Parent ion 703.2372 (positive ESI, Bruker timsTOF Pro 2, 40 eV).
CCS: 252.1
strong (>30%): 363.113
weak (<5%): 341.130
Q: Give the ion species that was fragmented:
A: [2M+Na]+
Q: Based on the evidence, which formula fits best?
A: C16H18F2N2O4
Q: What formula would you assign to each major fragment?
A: 363.113 C16H18F2N2NaO4+
Q: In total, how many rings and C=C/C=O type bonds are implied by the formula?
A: 8
